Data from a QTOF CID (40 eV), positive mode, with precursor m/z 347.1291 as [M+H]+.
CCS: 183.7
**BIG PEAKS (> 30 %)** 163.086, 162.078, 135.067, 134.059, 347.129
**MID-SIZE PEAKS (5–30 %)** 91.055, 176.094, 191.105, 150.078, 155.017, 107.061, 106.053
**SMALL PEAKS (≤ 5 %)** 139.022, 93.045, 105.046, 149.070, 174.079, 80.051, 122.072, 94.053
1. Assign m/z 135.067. C6H7N4+
2. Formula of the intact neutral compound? C15H18N6O2S
3. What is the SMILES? Cc1ccc(S(=O)(=O)NCCNc2ccc3nc(C)nn3n2)cc1
